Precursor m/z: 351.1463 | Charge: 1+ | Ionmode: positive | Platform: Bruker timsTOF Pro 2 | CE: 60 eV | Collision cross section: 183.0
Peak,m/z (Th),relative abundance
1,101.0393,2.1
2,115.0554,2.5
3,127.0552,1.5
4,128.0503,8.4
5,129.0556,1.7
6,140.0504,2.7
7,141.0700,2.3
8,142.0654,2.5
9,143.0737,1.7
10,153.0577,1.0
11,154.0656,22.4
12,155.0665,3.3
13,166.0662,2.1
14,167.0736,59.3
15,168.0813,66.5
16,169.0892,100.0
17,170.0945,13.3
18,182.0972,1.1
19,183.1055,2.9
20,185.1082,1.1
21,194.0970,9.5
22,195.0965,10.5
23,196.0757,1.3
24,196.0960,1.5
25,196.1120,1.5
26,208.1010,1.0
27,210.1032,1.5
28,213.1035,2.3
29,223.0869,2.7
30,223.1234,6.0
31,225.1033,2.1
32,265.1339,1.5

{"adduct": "[M+H]+", "formula": "C19H18N4O3", "name": "2-cyclopropyl-4-[3-(1,2,4-oxadiazol-3-yl)morpholine-4-carbonyl]quinoline", "smiles": "C1CC1c1cc(C(=O)N2CCOCC2c2ncon2)c2ccccc2n1"}
